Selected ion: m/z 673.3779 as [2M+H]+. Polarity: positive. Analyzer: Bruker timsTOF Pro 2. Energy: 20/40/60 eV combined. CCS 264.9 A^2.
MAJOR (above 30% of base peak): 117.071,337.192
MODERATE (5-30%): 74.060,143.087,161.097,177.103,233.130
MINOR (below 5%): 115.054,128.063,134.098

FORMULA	C21H24N2O2
FRAGMENTS	337.192 C21H25N2O2+, 117.071 C9H9+, 74.060 C3H8NO+
SMILES	O=C(NCC1Cc2ccccc21)NC1CCOC(c2ccccc2)C1
